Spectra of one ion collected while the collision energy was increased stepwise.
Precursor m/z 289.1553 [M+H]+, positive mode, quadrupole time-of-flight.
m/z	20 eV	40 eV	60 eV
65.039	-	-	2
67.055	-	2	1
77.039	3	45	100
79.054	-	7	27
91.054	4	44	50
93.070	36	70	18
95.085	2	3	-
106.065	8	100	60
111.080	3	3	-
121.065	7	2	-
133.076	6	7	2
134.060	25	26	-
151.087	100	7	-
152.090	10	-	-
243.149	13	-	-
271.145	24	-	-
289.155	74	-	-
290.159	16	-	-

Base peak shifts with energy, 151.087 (C8H11N2O+) first, then 77.039 (C6H5+) at the top of the ramp.
{"fragments": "271.145 C16H19N2O2+; 243.149 C15H19N2O+; 151.087 C8H11N2O+; 134.060 C8H8NO+; 106.065 C7H8N+; 93.070 C7H9+; 91.054 C7H7+; 79.054 C6H7+", "formula": "C16H20N2O3", "smiles": "Cc1cnc(C(=O)NC2CC3CC(C(=O)O)CC32)cc1C", "name": "rac-(1R,5R,6S)-6-(4,5-dimethylpyridine-2-amido)bicyclo[3.2.0]heptane-3-carboxylic acid"}
